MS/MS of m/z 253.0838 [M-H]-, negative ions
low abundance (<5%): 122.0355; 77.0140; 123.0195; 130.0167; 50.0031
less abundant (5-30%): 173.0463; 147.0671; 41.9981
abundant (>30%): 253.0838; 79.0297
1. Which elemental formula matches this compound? C12H10N6O
2. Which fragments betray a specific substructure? 41.9981 = cyanate
3. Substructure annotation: amide, pyridine, pyrimidine
4. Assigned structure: c1(NC(=O)c2cncnc2)ccc2nc(C)nn2c1
5. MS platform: Orbitrap ID-X
6. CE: merged NCE 20/45/60
